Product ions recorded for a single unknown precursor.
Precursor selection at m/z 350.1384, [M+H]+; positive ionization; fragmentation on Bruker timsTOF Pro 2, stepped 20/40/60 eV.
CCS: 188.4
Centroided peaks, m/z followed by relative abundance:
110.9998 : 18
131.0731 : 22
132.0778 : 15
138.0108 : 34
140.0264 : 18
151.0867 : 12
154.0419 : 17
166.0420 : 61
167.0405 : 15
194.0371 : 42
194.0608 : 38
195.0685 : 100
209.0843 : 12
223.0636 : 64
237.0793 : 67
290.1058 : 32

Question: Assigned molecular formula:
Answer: C16H20ClN5O2
Question: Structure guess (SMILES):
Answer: COCc1cn(CC(=O)N2CCN(c3cccc(Cl)c3)CC2)nn1
